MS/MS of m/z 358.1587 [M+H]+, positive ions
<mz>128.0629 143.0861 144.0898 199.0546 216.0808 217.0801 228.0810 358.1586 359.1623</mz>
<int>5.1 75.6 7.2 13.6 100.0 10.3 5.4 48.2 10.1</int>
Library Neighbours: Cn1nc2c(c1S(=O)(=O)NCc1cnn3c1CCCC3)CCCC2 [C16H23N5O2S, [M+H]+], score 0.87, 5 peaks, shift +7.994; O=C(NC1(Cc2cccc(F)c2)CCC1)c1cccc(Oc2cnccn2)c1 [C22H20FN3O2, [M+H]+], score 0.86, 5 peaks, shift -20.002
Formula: C19H23N3O2S
Fragments: 143.0861 C11H11+; 128.0629 C10H8+
Smiles: CC1CCCc2nc(S(=O)(=O)NCC3C4Cc5ccccc5C34)cn21
Instrument: Bruker timsTOF Pro 2
Collision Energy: 20 eV
Ccs: 179.7
